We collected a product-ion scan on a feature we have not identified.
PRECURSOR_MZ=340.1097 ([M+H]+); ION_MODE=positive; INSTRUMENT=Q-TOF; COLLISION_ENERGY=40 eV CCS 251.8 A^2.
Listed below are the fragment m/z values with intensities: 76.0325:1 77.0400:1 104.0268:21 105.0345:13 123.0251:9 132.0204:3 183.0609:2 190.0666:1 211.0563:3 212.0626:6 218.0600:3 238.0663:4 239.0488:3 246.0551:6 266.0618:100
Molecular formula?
C18H14FN3O3
Substructure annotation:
amide, benzene ring, aryl fluoride
Substance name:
2-({2-[5-(2-fluorophenyl)-1,3-oxazol-2-yl]phenyl}formamido)acetamide
Structure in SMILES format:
NC(=O)CNC(=O)c1ccccc1-c1ncc(-c2ccccc2F)o1
